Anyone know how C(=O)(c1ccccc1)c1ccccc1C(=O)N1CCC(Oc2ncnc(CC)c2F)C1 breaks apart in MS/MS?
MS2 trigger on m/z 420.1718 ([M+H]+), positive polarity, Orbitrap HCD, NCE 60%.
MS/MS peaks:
96.0439[0.04],
105.0330[0.07],
143.0609[0.18],
152.0614[0.14],
153.0692[0.52],
181.0643[0.23],
209.0592[1.00]
